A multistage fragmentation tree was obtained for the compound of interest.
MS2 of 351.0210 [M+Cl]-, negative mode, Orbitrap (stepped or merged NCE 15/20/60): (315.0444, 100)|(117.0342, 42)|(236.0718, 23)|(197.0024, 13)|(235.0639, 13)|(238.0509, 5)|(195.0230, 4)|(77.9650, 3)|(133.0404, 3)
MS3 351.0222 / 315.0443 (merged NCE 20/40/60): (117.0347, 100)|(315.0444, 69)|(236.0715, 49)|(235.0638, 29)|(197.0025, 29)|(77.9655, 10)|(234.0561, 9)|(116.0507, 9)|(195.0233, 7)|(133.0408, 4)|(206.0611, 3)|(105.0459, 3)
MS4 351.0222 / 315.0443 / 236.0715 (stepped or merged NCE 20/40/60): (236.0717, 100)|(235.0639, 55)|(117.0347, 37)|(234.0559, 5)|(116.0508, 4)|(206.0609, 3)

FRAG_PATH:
C15H12ClN2O4S-, minus ClH gives C15H11N2O4S-, minus HNO2S gives C15H10NO2-
Q: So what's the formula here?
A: C15H12N2O4S
Q: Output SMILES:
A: NS(=O)(=O)c1ccc(Nc2cc(=O)oc3ccccc23)cc1
